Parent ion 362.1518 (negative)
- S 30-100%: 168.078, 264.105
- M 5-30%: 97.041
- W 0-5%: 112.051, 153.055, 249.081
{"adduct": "[M-H]-", "candidate_formulas": "C21H21N3O3 (+2.2 ppm), C14H29F3NO2PS (-4.9 ppm), C21H24ClF2N (+7.0 ppm); 69 CHNOPSFCl formulas within 10 ppm", "formula": "C21H21N3O3", "fragments": "264.105 C17H14NO2-, 168.078 C7H10N3O2-, 97.041 C4H5N2O-", "rdbe": "13", "smiles": "Cc1cc(NC(=O)CN(C)C(=O)Cc2ccc(-c3ccccc3)cc2)no1", "instrument": "Bruker timsTOF Pro 2", "collision_energy": "20 eV", "ccs": "197.7"}
